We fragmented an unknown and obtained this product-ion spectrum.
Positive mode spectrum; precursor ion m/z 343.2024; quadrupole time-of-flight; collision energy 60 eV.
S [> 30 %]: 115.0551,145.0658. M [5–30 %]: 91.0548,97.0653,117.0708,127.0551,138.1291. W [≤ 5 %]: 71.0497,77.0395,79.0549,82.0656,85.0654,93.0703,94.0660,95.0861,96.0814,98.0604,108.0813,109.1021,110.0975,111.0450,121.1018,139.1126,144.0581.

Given [M+H]+, one obtains M = 343.2024 - 1.0073 = 342.1951 Da.
Mass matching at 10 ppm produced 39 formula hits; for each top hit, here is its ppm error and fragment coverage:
C20H26N2O3 +2.3 ppm, 100%
C14H27N6O2P +5.3 ppm, 98%
C13H23FN8O2 +6.8 ppm, 98%
Equal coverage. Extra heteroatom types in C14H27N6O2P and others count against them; C20H26N2O3 stands (+2.3 ppm, RDBE 9).
Sub-formulas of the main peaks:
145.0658 C10H9O+, loss of C10H18N2O2
138.1291 C9H16N+, loss of C11H11NO3
127.0551 C10H7+, loss of C10H20N2O3
117.0708 C9H9+, loss of C11H18N2O3
115.0551 C9H7+, loss of C11H20N2O3
97.0653 C6H9O+, loss of C14H18N2O2
91.0548 C7H7+, loss of C13H20N2O3
Fragment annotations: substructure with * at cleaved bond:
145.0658 *Cc1c(C)oc2ccccc12
So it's Cc1oc2ccccc2c1CNC(=O)N1CC(C)(C)C1C1CCCO1, which fits C20H26N2O3.
